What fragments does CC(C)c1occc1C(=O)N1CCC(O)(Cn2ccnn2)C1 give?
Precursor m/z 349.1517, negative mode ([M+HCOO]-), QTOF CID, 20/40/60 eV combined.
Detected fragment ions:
strong (>30%): 220.0978 [C12H14NO3-]
medium (5-30%): 68.0251 [C2H2N3-] 110.0242 [C5H4NO2-] 303.1446 [C15H19N4O3-]
weak (<5%): 123.0563 [C6H7N2O-] 150.0550 [C8H8NO2-] 164.0705 [C9H10NO2-] 349.1519
Ion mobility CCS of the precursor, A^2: 182.1
